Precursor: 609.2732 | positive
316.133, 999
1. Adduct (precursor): [2M+Na]+
2. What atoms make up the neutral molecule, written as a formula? C16H20FNO3
3. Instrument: Bruker timsTOF Pro 2
4. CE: 40 eV
5. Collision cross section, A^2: 287.3
